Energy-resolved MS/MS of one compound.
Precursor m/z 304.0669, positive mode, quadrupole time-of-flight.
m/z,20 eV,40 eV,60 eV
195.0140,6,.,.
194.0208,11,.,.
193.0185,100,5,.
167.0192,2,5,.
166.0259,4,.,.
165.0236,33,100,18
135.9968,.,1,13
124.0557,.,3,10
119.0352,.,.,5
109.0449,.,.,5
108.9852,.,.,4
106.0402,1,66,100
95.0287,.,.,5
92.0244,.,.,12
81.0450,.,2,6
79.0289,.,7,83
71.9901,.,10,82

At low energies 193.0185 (C7H5N4OS+) dominates the spectrum; 106.0402 (C5H4N3+) does so at high energies.
Q: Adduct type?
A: [M+H]+
Q: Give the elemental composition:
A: C13H10FN5OS
Q: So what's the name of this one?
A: 2-[(4-amino-5-cyanopyrimidin-2-yl)sulfanyl]-N-(4-fluorophenyl)acetamide
Q: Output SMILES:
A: N#Cc1cnc(SCC(=O)Nc2ccc(F)cc2)nc1N
